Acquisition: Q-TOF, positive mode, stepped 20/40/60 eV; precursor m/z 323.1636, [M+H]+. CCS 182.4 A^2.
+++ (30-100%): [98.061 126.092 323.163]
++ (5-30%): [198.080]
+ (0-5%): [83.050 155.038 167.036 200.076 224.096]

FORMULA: C16H23ClN4O
SMILES: c1cncc(Cl)c1N1CCN(CCNC(=O)C2CCC2)CC1
